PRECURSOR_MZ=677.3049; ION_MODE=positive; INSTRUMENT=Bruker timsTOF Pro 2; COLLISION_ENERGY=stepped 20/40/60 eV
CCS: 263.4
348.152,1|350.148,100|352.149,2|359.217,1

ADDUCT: [2M+Na]+
NEUTRAL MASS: 327.1583
FORMULA: C18H21N3O3
